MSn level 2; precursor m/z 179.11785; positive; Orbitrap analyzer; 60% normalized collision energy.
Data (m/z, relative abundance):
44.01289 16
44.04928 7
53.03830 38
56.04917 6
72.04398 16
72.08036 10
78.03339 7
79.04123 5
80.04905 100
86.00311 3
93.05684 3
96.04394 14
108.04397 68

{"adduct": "[M+H]+", "formula": "C10H14N2O", "smiles": "CCN(CC)C(=O)c1cccnc1", "name": "Nikethamide"}
